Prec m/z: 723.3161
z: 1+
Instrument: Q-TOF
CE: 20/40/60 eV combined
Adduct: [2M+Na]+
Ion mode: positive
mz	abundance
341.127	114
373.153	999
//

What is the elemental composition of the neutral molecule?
C21H22N2O3
Which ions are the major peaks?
373.153 C21H22N2NaO3+, 341.127 C20H18N2NaO2+
Resolved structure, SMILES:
COC(=O)c1[nH]c(C)c(C(=O)NC(C)c2ccc3ccccc3c2)c1C
